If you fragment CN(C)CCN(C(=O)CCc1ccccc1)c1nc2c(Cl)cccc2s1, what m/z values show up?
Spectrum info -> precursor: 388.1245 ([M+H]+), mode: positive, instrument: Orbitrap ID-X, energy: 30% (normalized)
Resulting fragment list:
peak_mz <- c(211.0091, 256.0669, 343.0661, 72.0806, 388.1240, 105.0698)
abundance <- c(100, 51, 29, 18, 6, 4)
